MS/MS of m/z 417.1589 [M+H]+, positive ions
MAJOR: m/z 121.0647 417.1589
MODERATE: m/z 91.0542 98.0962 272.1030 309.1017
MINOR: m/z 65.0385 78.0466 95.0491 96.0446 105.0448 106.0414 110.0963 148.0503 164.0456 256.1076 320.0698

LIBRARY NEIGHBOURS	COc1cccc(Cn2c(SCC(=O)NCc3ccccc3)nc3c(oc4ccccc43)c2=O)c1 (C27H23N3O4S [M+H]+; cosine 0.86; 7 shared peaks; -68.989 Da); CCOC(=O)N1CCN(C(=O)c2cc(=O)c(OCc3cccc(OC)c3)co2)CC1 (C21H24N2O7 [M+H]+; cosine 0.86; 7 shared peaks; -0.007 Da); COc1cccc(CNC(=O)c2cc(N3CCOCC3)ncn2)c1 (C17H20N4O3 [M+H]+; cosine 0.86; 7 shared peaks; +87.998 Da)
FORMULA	C20H24N4O4S
FRAGMENTS	309.1017 C13H17N4O3S+; 121.0647 C8H9O+; 98.0962 C6H12N+; 95.0491 C6H7O+; 91.0542 C7H7+
SMILES	COc1cccc(Cn2nc3ccc(S(=O)(=O)N4CCC(C)CC4)cn3c2=O)c1
INSTRUMENT	Orbitrap ID-X
COLLISION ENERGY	stepped or merged NCE 20/30/60
